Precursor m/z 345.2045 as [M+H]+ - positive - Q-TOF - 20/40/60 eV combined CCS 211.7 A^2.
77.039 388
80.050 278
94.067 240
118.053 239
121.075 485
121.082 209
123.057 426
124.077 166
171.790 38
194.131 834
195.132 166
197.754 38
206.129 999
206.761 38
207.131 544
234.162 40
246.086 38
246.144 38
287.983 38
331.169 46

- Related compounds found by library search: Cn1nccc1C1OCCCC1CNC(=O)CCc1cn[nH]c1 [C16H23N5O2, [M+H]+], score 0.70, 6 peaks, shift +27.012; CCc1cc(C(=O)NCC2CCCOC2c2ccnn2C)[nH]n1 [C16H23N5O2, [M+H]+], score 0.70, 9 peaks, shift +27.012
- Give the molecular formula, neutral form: C17H24N6O2
- Give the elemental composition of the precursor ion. C17H25N6O2+
- Structural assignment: Cc1[nH]nc(C(=O)NCC2CCC(=O)N(C)C2c2cnn(C)c2)c1C
